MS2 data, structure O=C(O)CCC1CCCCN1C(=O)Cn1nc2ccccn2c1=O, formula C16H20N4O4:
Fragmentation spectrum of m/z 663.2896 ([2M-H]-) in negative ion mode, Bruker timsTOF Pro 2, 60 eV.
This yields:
mass/charge,int,Ion
156.1032,100,C8H14NO2-
167.1185,8,
211.1092,47,
244.1459,2,
288.1348,5,
331.1413,23,C16H19N4O4-
Ion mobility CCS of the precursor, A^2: 244.4
